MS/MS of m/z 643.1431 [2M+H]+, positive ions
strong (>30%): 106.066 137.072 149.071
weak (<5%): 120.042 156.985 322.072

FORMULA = C15H13ClFN3O2
PRECURSOR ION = C30H27Cl2F2N6O4+
SMILES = NC(=O)Nc1ccc(CNC(=O)c2ccc(F)cc2Cl)cc1
INSTRUMENT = Bruker timsTOF Pro 2
COLLISION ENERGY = 40 eV
CCS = 243.4
